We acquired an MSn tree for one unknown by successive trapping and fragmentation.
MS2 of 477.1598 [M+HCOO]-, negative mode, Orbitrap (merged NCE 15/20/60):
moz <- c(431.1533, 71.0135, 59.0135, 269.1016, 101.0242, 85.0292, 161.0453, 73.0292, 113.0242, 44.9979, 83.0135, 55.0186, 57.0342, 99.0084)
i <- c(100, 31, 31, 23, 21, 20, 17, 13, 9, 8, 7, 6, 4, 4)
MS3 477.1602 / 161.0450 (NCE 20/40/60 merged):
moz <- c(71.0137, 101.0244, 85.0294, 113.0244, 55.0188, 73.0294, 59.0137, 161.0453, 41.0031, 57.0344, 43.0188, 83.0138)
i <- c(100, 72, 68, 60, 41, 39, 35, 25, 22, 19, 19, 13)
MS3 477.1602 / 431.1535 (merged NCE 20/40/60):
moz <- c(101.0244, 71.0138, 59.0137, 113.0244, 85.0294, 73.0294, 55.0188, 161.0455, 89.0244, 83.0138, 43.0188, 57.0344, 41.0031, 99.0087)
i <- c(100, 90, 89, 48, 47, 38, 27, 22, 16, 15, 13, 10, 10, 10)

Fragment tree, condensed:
C20H29O13-, minus C14H20O8 gives C6H9O5-
C20H29O13-, minus CH2O2 gives C19H27O11-
- Elemental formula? C19H28O11
- Ontology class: Organooxygen compounds / Carbohydrates and carbohydrate conjugates
- Connectivity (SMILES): OCC1OC(OCC2OC(OCc3ccccc3)C(O)C(O)C2O)C(O)C(O)C1O
- What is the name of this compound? Benzyl gentiobioside
